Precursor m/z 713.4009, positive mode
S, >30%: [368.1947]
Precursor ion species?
[2M+Na]+
Which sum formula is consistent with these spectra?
C19H27N3O3
Peak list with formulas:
368.1947 C19H27N3NaO3+
Anyone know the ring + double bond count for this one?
8
Instrument:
Bruker timsTOF Pro 2
Energy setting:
40 eV
CCS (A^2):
269.5
